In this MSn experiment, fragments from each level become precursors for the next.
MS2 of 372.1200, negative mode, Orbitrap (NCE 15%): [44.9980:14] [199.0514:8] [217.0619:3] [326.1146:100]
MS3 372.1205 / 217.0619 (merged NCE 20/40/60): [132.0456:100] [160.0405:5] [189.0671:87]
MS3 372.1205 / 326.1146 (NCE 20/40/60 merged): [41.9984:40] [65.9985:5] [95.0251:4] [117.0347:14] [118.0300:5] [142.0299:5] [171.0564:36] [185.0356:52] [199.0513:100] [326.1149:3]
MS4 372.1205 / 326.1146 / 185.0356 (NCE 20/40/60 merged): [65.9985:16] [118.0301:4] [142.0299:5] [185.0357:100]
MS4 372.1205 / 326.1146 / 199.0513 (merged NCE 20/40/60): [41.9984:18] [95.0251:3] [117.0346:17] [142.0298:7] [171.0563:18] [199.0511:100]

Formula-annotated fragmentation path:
C18H18N3O6-, minus CH2O2 gives C17H16N3O4-, minus C7H11NO2 gives C10H5N2O2-
C18H18N3O6-, minus CH2O2 gives C17H16N3O4-, minus C6H9NO2 gives C11H7N2O2-
adduct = [M+HCOO]-
formula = C17H17N3O4
smiles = c1cccc2c1oc1c(=O)n(CC(=O)NC3CCOCC3)cnc12
